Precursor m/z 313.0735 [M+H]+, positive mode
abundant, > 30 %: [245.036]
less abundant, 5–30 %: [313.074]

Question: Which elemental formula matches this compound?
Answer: C13H11F3N4S
Question: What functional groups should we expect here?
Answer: nitrile; thioether; pyridine; imidazole; trifluoromethyl
Question: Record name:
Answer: 2-{[2-(1H-imidazol-1-yl)ethyl]sulfanyl}-6-methyl-4-(trifluoromethyl)pyridine-3-carbonitrile
Question: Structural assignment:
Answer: Cc1cc(C(F)(F)F)c(C#N)c(SCCn2ccnc2)n1
Question: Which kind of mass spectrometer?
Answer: Bruker timsTOF Pro 2
Question: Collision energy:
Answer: 20 eV
Question: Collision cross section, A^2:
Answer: 167.7
